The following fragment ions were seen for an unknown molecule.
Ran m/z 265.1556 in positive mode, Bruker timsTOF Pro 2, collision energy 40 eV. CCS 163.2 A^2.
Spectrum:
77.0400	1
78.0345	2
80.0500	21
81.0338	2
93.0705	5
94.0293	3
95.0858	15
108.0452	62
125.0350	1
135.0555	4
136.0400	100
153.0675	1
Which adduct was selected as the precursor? [M+H]+. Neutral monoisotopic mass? 264.1474. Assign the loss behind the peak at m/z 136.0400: C7H15NO. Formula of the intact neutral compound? C14H20N2O3. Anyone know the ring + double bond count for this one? 6. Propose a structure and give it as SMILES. O=C(NC(CO)C1CCCC1)c1ncoc1C1CC1.
